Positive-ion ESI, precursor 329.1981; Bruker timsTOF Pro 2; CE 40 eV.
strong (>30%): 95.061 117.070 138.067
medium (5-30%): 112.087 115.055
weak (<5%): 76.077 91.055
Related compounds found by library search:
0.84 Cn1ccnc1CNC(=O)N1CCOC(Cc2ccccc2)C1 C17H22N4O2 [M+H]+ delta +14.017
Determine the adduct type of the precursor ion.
[M+H]+
Formula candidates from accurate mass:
C12H30Cl2N6 (-0.2 ppm), C18H24N4O2 (+2.7 ppm), C18H32OS2 (+4.2 ppm), C10H28N6O4S (+4.7 ppm); 29 CHNOPSFCl formulas within 10 ppm
Based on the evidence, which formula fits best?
C18H24N4O2
Class-specific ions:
91.055 = benzyl/tropylium
Elucidated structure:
Cn1ccnc1CNC(=O)N(CCCO)C1CCc2ccccc21
